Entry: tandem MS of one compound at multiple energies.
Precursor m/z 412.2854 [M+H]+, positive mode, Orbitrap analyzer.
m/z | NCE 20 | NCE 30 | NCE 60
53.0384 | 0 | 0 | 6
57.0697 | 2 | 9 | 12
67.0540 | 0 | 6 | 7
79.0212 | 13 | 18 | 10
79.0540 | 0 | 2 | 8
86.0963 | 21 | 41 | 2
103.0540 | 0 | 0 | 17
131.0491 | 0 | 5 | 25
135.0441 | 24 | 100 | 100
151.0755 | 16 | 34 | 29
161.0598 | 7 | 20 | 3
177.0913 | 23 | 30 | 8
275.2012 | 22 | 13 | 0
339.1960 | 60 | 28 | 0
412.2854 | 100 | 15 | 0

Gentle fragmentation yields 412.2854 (C26H38NO3+) as the main ion, while stronger fragmentation makes 135.0441 (C8H7O2+) the main ion.
{"fragments": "339.1960 C22H27O3+, 177.0913 C11H13O2+, 161.0598 C10H9O2+, 135.0441 C8H7O2+, 131.0491 C9H7O+, 103.0540 C8H7+, 86.0963 C5H12N+, 57.0697 C4H9+", "formula": "C26H37NO3", "smiles": "c1(C=CCCCCCCCCC=CC=CC(=O)NCC(C)C)ccc2c(c1)OCO2", "name": "Brachystamide b"}
